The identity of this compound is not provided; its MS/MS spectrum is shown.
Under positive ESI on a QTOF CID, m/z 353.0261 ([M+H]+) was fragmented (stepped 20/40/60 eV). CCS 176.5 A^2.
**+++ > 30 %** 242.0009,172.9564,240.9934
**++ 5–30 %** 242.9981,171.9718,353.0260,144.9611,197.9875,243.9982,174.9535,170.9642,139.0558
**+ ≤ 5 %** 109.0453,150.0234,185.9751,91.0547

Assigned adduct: [M+H]+. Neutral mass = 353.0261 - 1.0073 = 352.0188 Da.
10 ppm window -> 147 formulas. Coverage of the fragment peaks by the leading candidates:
C9H11Cl2FN8S -0.1 ppm, 100%
C10H9FN2O11 -0.6 ppm, 100%
C10H8F3N4O5P +1.1 ppm, 100%
C8H10F5N4O2PS +1.7 ppm, 100%
C16H11Cl2FN2O2 +1.9 ppm, 100%
Coverage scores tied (C16H11Cl2FN2O2, C10H9FN2O11); formula set to C16H11Cl2FN2O2 (+1.9 ppm, RDBE 11).
Here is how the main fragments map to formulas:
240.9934 C10H7Cl2N2O+, loss of C6H5FO
144.9611 C6H3Cl2+, loss of C10H9FN2O2
139.0558 C8H8FO+, loss of C8H4Cl2N2O
109.0453 C7H6F+, loss of C9H6Cl2N2O2; fluorobenzyl
91.0547 C7H7+, loss of C9H5Cl2FN2O2
What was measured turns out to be CC(Oc1ccccc1F)c1nnc(-c2ccc(Cl)cc2Cl)o1, i.e. C16H11Cl2FN2O2.
